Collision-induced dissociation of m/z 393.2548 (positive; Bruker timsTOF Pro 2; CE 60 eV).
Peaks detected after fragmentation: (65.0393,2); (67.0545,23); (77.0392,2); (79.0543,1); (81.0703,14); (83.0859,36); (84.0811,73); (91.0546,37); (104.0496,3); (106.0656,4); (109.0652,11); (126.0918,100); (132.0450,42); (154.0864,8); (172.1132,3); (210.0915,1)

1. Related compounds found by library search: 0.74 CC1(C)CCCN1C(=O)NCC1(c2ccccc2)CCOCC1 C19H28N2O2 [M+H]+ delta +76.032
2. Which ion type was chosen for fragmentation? [M+H]+
3. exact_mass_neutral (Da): 392.2464
4. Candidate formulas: C18H32N8S (+1.2 ppm), C25H32N2O2 (+2.9 ppm), C20H33ClN6 (+5.1 ppm); 37 CHNOPSFCl formulas within 10 ppm
5. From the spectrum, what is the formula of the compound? C25H32N2O2
6. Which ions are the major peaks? 132.0450 C8H6NO+, 126.0918 C7H12NO+, 109.0652 C7H9O+, 91.0546 C7H7+, 84.0811 C5H10N+, 83.0859 C6H11+, 81.0703 C6H9+, 67.0545 C5H7+
7. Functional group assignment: amide; benzene ring
8. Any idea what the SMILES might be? CC(C)(C)NC(=O)CC1(C(=O)Nc2ccccc2Cc2ccccc2)CCCC1
